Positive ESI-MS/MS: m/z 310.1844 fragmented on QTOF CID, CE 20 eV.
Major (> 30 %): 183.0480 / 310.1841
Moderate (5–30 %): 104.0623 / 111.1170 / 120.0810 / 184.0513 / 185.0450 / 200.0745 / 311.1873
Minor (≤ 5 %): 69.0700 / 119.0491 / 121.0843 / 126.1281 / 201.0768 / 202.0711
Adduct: [M+H]+
Neutral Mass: 309.1763
Fragments: 200.0745 C9H14NO2S+; 183.0480 C9H11O2S+; 120.0810 C8H10N+; 111.1170 C8H15+; 104.0623 C8H8+; 69.0700 C5H9+
Formula: C17H27NO2S
Smiles: CC1CCC(NCc2ccc(CS(C)(=O)=O)cc2)CC1C
